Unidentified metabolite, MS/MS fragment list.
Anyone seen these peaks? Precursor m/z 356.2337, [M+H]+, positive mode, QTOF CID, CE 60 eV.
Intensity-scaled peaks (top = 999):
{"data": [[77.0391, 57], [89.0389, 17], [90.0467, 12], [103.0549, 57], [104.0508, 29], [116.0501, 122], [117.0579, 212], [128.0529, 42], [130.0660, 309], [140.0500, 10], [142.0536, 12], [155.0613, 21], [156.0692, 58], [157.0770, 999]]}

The [M+H]+ assignment implies a neutral mass of 356.2337 - 1.0073 = 355.2264 Da.
30 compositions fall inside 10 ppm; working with C21H29N3O2 (+1.3 ppm; RDBE 9).
Product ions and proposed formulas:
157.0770 C10H9N2+, loss of C11H21NO2
156.0692 C10H8N2+, loss of C11H22NO2
77.0391 C6H5+, loss of C15H25N3O2; phenyl
Result: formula C21H29N3O2, SMILES c1ccc(-n2ccc(CN3CCC(OCC4CCCCO4)CC3)n2)cc1
